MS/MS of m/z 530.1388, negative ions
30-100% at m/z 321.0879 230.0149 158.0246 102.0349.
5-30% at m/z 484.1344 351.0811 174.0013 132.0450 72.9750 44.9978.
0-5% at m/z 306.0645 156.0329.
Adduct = [M+HCOO]-
Candidate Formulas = C18H27Cl2F2N5O4 (-0.5 ppm), C27H23N3O4S (-0.7 ppm), C15H32FNO11S2 (+1.1 ppm); 178 CHNOPSFCl formulas within 5 ppm
Formula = C27H23N3O4S
Fragments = 484.1344 C27H22N3O4S-, 351.0811 C19H15N2O3S-, 230.0149 C11H6N2O2S-, 132.0450 C8H6NO-, 72.9750 C2HOS-
Groups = amide, methoxy, thioether, benzene ring, furan, pyrimidine
Smiles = COc1cccc(Cn2c(SCC(=O)NCc3ccccc3)nc3c(oc4ccccc43)c2=O)c1
Instrument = Orbitrap ID-X, MSn scans merged into one pseudo-MS2
Collision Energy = NCE 15/20/40/60 merged
